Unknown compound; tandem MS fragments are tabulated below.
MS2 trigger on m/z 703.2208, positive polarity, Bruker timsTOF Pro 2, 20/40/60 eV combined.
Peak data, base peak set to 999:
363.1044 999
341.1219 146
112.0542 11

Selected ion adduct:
[2M+Na]+
Neutral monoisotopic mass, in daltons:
340.1147
What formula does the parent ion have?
C30H30F6N8NaO4+
Formula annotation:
C15H15F3N4O2
Propose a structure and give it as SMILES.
Cn1cnn(CC(=O)N2CCCc3c2cccc3C(F)(F)F)c1=O
